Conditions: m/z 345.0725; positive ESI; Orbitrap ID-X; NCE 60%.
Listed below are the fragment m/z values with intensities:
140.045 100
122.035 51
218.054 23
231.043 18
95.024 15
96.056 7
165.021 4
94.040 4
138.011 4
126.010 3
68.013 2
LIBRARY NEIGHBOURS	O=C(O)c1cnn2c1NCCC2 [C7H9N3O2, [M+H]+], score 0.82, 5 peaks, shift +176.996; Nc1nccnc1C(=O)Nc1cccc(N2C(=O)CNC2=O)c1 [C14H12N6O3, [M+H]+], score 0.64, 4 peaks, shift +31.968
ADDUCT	[M+H]+
FORMULA	C14H12ClF3N4O
FRAGMENTS	231.043 C11H8ClN4+; 218.054 C8H7F3N3O+; 138.011 C7H5ClN+; 122.035 C5H4N3O+; 96.056 C4H6N3+; 95.024 C4H3N2O+; 94.040 C4H4N3+
SMILES	c1cc(Cl)ccc1NC(=O)c1cnn2c1NCCC2C(F)(F)F
